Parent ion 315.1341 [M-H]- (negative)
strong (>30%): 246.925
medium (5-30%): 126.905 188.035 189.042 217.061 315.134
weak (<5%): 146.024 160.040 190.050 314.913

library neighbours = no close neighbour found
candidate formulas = C7H22Cl2N10 (+2.5 ppm), C17H20N2O4 (-2.9 ppm), C9H22ClFN6O3 (-3.9 ppm); 21 CHNOPSFCl formulas within 5 ppm
formula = C17H20N2O4
rdbe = 9
instrument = Orbitrap ID-X
collision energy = NCE 20
